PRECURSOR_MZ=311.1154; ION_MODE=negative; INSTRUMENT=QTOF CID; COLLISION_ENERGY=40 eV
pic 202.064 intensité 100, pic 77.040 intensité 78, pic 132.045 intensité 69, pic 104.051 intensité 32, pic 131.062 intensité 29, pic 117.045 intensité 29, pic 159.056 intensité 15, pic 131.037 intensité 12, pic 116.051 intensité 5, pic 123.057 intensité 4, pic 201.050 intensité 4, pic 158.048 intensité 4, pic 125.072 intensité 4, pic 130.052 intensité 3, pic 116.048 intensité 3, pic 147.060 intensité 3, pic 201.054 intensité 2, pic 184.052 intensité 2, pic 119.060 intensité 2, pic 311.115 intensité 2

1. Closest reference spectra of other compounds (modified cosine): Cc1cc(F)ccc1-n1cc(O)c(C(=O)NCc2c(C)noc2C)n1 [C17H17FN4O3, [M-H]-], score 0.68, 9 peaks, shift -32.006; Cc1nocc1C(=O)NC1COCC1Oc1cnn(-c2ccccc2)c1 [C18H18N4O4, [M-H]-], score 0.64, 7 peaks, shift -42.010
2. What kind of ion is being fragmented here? [M-H]-
3. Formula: C16H16N4O3
4. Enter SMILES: c1(CNC(=O)c2nn(-c3ccccc3)cc2O)c(C)noc1C
